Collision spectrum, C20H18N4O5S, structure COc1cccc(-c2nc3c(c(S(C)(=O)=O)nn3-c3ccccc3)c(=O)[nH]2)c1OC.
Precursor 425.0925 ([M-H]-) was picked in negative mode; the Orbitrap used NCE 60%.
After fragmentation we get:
# Strong (30-100%)
141.0447
# Medium (5-30%)
134.0237, 146.0236, 65.0138, 65.9978, 118.0289, 155.0477, 329.0658, 409.0592, 367.0484
# Weak (0-5%)
303.0867, 301.0709
